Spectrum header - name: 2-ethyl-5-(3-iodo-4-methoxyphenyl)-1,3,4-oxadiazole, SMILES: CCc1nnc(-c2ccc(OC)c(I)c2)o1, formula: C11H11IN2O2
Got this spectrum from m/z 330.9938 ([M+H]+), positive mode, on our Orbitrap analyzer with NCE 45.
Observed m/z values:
56.0496:3 78.0465:5[C6H6+] 104.0497:12 105.0337:7[C7H5O+] 106.0416:5[C7H6O+] 132.0447:9 147.0557:3[C8H7N2O+] 175.0871:3[C10H11N2O+] 203.0820:10[C11H11N2O2+] 247.9572:2 259.9569:49 260.9411:100 274.9682:6[C8H8IN2O+] 330.9945:6[C11H12IN2O2+]
